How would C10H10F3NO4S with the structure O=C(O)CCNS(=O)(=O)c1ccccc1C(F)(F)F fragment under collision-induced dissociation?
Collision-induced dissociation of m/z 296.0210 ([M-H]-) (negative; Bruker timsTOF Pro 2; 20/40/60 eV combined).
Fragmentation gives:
(77.9657 16.2%)|(100.0189 3.1%)|(120.0262 5.2%)|(140.0320 4.7%)|(145.0266 3.7%)|(160.0382 20.3%)|(224.0003 100.0%)|(296.0215 12.0%)
